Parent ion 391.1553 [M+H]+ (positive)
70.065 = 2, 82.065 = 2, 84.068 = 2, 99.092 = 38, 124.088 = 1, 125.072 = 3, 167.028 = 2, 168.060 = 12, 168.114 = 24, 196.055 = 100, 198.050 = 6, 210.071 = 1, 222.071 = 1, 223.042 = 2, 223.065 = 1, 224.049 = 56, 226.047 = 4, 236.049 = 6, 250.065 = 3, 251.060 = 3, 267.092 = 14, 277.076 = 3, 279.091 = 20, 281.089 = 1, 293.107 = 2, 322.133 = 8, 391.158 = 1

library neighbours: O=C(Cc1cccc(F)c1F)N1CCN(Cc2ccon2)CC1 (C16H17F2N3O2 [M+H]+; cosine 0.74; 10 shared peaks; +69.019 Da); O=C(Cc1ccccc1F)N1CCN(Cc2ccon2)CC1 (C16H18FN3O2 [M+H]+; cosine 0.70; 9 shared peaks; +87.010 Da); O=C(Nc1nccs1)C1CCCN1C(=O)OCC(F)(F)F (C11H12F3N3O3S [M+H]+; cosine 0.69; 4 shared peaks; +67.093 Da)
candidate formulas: C17H22N6O3S (+1.6 ppm), C16H32ClFO3S2 (+3.8 ppm), C13H28ClFN4O4S (-6.0 ppm), C19H22F4O4 (+6.7 ppm); 131 CHNOPSFCl formulas within 10 ppm
formula: C17H22N6O3S
fragments: 196.055 C8H10N3OS+; 168.114 C8H14N3O+; 99.092 C5H11N2+
smiles: O=C(Cc1csc(N2CCCNC2=O)n1)N1CCN(Cc2ccon2)CC1
instrument: Bruker timsTOF Pro 2
collision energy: 40 eV
ccs: 195.1
